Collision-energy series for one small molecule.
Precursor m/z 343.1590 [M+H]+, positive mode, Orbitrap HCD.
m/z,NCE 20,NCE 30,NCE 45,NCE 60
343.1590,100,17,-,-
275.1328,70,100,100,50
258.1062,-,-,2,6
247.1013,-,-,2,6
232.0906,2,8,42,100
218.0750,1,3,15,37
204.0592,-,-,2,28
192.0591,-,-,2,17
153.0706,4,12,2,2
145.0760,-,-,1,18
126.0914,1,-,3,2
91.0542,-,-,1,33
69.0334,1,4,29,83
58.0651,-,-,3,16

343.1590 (C18H23N4OS+) dominates at low energy and 232.0906 (C12H14N3S+) at high energy.
{"fragments": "275.1328 C14H19N4S+, 232.0906 C12H14N3S+, 218.0750 C11H12N3S+, 204.0592 C10H10N3S+, 192.0591 C9H10N3S+, 91.0542 C7H7+, 69.0334 C4H5O+, 58.0651 C3H8N+", "formula": "C18H22N4OS", "smiles": "O=C(C1CC1)N1CCCN(c2nnc(Cc3ccccc3)s2)CC1"}
